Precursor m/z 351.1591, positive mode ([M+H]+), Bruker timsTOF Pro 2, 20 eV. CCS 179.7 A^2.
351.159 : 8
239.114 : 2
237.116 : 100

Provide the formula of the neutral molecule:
C17H23ClN4O2
Precursor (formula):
C17H24ClN4O2+
Which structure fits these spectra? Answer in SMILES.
COCc1noc(C(C)N2CCN(Cc3ccccc3Cl)CC2)n1
